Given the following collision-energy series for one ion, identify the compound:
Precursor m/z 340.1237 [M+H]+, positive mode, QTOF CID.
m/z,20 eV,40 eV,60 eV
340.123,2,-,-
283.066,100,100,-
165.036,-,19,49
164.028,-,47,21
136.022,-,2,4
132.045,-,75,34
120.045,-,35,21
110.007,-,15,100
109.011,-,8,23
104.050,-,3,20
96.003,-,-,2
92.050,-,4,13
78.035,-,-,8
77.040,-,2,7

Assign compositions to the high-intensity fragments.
283.066 C14H11N4OS+, 164.028 C7H6N3S+, 132.045 C8H6NO+, 120.045 C7H6NO+, 104.050 C7H6N+, 92.050 C6H6N+
Give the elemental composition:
C17H17N5OS
Q: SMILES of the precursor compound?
O=C(NC1CC1)c1ccc(NCc2nc(-c3cccs3)n[nH]2)cc1
